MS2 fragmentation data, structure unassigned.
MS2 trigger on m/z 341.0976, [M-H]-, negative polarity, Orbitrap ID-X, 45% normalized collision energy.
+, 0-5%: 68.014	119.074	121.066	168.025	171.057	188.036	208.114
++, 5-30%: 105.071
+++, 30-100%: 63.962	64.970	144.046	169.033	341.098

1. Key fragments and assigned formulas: 169.033 C8H9O2S-, 168.025 C8H8O2S-, 144.046 C9H6NO-, 105.071 C8H9-, 64.970 HO2S-, 63.962 O2S-
2. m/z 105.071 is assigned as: C8H9-
3. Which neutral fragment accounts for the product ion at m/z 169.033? C10H8N2O
4. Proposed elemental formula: C18H18N2O3S
5. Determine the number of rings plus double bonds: 11
6. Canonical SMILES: c1(C)ccc(S(=O)(=O)NCc2cncc(-c3ccco3)c2)cc1C
